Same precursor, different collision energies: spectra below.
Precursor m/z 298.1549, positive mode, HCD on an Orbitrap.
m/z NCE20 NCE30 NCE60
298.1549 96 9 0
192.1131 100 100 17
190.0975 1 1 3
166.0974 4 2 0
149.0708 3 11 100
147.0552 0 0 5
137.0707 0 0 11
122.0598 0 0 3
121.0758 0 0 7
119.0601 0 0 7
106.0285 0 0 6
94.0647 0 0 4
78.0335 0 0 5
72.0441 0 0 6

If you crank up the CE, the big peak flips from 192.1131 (C10H14N3O+) to 149.0708 (C8H9N2O+).
Question: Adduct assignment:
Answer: [M+H]+
Question: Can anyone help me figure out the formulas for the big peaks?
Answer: 192.1131 C10H14N3O+, 149.0708 C8H9N2O+, 137.0707 C7H9N2O+
Question: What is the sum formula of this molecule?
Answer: C17H19N3O2
Question: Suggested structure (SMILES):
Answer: c1cccc2c1CN(c1ccc(C(=O)N(C)C)cn1)CCO2
